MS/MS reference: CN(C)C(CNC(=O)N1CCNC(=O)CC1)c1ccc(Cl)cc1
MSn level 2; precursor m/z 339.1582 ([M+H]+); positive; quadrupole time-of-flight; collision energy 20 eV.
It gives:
|| m/z || Int. || ion ||
|| 339.1584 || 42 || C16H24ClN4O2+ ||
|| 294.1004 || 100 || C14H17ClN3O2+ ||
|| 277.0737 || 3 || C14H14ClN2O2+ ||
|| 225.0791 || 3 || C11H14ClN2O+ ||
|| 154.0421 || 3 || C8H9ClN+ ||
|| 141.0660 || 6 || C6H9N2O2+ ||
|| 115.0868 || 12 || C5H11N2O+ ||
|| 99.0556 || 11 || C4H7N2O+ ||
CCS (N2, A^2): 176.4
